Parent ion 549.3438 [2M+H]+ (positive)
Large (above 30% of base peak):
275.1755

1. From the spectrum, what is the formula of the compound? C16H22N2O2
2. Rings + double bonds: 7
3. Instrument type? Bruker timsTOF Pro 2
4. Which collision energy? 20 eV
5. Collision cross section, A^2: 234.6
